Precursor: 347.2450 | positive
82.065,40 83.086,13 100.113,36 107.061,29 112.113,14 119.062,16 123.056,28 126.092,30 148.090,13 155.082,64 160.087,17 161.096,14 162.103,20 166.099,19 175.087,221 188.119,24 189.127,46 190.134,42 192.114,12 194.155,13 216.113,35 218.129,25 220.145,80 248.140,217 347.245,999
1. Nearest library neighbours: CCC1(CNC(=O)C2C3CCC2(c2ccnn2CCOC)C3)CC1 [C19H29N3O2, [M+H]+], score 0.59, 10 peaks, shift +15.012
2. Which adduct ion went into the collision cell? [M+H]+
3. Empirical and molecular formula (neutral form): C19H30N4O2
4. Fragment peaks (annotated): 248.140 C13H18N3O2+; 220.145 C12H18N3O+; 190.134 C11H16N3+; 175.087 C10H11N2O+; 82.065 C5H8N+
5. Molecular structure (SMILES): COCc1nc(C)cc(N2CCCC(C(=O)N3CCC(C)CC3)C2)n1
6. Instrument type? Bruker timsTOF Pro 2
7. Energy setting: 20/40/60 eV combined
8. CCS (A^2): 190.5
